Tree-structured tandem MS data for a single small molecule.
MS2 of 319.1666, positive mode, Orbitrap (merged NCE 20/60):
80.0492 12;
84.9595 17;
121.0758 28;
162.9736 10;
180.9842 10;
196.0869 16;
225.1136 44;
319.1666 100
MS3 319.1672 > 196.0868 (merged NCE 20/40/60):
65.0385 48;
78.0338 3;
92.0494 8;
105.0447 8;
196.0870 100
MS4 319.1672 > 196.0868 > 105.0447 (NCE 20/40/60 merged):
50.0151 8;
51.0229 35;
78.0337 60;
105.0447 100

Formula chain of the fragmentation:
C18H19N6+ -(C6H9N3)-> C12H10N3+ -(C6H5N)-> C6H5N2+
Adduct	[M+H]+
Formula	C18H18N6
Smiles	c1(-c2nc3c(c(N4CCc5cn[nH]c5C4)n2)CCC3)cccnc1
